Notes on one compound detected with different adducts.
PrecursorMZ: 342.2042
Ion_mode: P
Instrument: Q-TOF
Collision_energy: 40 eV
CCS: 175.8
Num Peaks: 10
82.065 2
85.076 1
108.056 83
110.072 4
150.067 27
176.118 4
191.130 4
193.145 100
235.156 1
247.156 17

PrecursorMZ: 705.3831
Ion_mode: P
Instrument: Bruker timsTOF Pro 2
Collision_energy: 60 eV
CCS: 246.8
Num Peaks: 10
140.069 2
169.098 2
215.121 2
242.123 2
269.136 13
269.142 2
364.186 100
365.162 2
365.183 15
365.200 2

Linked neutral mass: 341.1969 from 342.2042 as [M+H]+, 341.1969 from 705.3831 as [2M+Na]+
1. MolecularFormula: C17H23N7O
2. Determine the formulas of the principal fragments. from the [2M+Na]+ precursor, 364.186 C17H23N7NaO+; 269.136 C13H18N4NaO+
3. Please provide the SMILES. C1CN(C(=O)CCNc2ncccn2)CCC1c1nnc2n1CCC2
